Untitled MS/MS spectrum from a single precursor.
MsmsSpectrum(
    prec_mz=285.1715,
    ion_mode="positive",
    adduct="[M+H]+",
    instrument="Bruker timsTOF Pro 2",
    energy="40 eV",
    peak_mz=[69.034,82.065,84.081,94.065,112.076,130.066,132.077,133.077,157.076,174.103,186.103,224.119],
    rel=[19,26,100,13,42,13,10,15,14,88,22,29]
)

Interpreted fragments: 224.119 C14H14N3+; 174.103 C10H12N3+; 112.076 C6H10NO+; 84.081 C5H10N+; 82.065 C5H8N+
Elemental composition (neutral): C16H20N4O
Substance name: 1-methyl-N-(5-methyl-1-phenyl-1H-pyrazol-3-yl)pyrrolidine-3-carboxamide
Identify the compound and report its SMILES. Cc1cc(NC(=O)C2CCN(C)C2)nn1-c1ccccc1
